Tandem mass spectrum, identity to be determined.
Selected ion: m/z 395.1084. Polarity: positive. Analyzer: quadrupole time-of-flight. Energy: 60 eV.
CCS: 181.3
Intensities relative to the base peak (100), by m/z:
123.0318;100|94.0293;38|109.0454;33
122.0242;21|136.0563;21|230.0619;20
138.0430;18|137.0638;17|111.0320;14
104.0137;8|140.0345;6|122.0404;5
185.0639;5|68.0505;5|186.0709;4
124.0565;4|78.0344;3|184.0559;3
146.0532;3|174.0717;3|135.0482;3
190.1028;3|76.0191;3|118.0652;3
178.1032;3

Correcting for [M+H]+, the parent compound comes out at 395.1084 - 1.0073 = 394.1011 Da.
Formula: C18H19FN2O5S, +3.2 ppm, RDBE 10 (one of 185 candidates at 10 ppm).
How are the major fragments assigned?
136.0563 C8H7FN+, loss of C10H13NO5S
123.0318 C6H5NO2+, loss of C12H15FNO3S
122.0242 C6H4NO2+, loss of C12H16FNO3S
109.0454 C7H6F+, loss of C11H14N2O5S; fluorobenzyl
94.0293 C5H4NO+, loss of C13H16FNO4S
The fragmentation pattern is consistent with CC1(C)COC(c2cccc(F)c2)CN1S(=O)(=O)c1cncc(C(=O)O)c1, formula C18H19FN2O5S.
